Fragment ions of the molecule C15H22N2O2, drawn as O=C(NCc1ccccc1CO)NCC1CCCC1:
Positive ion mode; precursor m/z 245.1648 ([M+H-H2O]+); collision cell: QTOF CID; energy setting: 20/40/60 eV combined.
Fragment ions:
BIG PEAKS (> 30 %) at m/z 120.0812.
MID-SIZE PEAKS (5–30 %) at m/z 77.0389,91.0545,93.0702,245.1652.
SMALL PEAKS (≤ 5 %) at m/z 146.0602.
CCS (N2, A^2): 160.6
